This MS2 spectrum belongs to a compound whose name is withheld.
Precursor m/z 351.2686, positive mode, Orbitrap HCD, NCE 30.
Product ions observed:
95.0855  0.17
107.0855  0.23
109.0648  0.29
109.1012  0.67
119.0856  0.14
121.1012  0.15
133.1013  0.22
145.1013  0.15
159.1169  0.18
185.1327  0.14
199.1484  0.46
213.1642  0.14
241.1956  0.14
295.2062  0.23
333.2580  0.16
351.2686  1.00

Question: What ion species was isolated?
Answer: [M+H-H2O]+
Question: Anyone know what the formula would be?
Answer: C25H36O2
Question: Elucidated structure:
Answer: C(=CC=C(C)C)C(C)C1CCC2(C)CC3C(C)=CC(=O)C3C(CO)=CCC12
Question: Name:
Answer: (6a)-21,21-O-dihydroophiobolin G
